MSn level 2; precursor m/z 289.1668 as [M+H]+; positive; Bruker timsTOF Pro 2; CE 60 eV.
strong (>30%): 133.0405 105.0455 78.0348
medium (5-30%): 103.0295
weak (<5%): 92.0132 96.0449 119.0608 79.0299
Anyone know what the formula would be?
C15H20N4O2
Elucidated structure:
Cn1cc(C#N)cc1C(=O)N1CCC(N2CCOCC2)C1
